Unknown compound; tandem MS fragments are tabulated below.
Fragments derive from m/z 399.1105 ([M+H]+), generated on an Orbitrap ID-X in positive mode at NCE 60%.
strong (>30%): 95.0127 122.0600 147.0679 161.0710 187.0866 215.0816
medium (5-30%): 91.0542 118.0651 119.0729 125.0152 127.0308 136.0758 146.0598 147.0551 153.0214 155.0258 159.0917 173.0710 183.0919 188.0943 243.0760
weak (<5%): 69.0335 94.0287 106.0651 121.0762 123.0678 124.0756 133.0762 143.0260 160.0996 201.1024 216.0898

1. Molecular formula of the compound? C21H19ClN2O4
2. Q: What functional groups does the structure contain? amide, benzene ring, furan, aryl chloride
3. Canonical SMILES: Cc1ccc(NC(=O)c2ccco2)cc1NC(=O)COc1ccc(Cl)cc1C
